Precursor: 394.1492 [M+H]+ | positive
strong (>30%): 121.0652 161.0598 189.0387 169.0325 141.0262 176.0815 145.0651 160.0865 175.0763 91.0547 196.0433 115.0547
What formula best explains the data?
C18H18F3N5O2
Top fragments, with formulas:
196.0433 C7H4F2N5+; 189.0387 C6H4F3N4+; 175.0763 C11H11O2+; 169.0325 C6H3F2N4+; 161.0598 C10H9O2+; 145.0651 C10H9O+; 121.0652 C8H9O+; 91.0547 C7H7+
Notable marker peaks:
91.0547 = benzyl/tropylium
Calculate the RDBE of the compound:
11
Any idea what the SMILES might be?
COc1ccc(C2CCCN2c2ccc3nnc(C(F)(F)F)n3n2)c(OC)c1
Which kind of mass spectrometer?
Bruker timsTOF Pro 2
Energy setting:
60 eV
CCS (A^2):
190.3
